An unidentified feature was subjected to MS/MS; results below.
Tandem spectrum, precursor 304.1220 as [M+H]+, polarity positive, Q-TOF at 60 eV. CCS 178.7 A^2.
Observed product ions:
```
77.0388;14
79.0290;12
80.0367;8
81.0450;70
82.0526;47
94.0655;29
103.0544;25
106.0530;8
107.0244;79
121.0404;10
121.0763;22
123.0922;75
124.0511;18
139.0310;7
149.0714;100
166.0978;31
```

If [M+H]+ is correct, the neutral compound is 304.1220 - 1.0073 = 303.1147 Da.
Formula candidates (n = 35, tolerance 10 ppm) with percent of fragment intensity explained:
C11H15F2N5O3 +1.4 ppm, 100%
C14H17N5OS -2.2 ppm, 100%
C16H18ClN3O +2.9 ppm, 100%
C15H18N3O2P +3.5 ppm, 100%
C17H13N5O +9.0 ppm, 100%
Coverage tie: C16H18ClN3O and C17H13N5O. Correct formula C16H18ClN3O, mass error +2.9 ppm, RDBE 9.
Subformula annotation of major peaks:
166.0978 C8H12N3O+, loss of C8H7Cl
149.0714 C8H9N2O+, loss of C8H10ClN
124.0511 C5H6N3O+, loss of C11H13Cl
123.0922 C7H11N2+, loss of C9H8ClNO
121.0763 C7H9N2+, loss of C9H10ClNO
107.0244 C5H3N2O+, loss of C11H16ClN
103.0544 C8H7+, loss of C8H12ClN3O
82.0526 C4H6N2+, loss of C12H13ClNO
81.0450 C4H5N2+, loss of C12H14ClNO
Solution: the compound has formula C16H18ClN3O and SMILES CC(NC(=O)c1cnc2n1CCCC2)c1ccc(Cl)cc1.
